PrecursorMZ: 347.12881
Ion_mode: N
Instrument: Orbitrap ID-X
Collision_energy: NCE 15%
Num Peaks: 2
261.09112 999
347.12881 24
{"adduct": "[M-H]-", "formula": "C17H21ClN4O2", "smiles": "Cc1ccc(NCCNC(=O)C(C)(C)Oc2ccc(Cl)cc2)nn1"}
